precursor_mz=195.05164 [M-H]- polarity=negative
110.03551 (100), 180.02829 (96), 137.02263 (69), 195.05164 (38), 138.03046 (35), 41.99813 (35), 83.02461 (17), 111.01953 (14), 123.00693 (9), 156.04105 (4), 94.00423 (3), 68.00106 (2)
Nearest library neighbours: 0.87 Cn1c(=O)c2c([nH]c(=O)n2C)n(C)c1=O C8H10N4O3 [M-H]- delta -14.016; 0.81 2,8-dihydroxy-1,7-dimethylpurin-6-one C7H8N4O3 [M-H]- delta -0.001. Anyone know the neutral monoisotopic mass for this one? 196.0596. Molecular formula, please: C7H8N4O3. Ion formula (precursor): C7H7N4O3-. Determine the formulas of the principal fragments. 180.02829 C6H4N4O3-; 41.99813 CNO-. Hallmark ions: 41.99813 = cyanate. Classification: Imidazopyrimidines / Purines and purine derivatives. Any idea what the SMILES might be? Cn1c(=O)c2[nH]c(=O)[nH]c2n(C)c1=O. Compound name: 1,3-Dimethyluric acid. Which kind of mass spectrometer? Orbitrap ID-X. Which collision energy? NCE 45.
